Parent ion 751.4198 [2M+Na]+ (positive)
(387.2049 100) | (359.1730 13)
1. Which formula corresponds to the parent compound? C23H28N2O2
2. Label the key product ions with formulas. 387.2049 C23H28N2NaO2+, 359.1730 C21H24N2NaO2+
3. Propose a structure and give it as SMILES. O=C(NCC(=O)Nc1c(C)cc(C)cc1C)C1(c2cccc(C)c2)CCC1
4. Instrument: Bruker timsTOF Pro 2
5. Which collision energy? 60 eV
6. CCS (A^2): 279.5
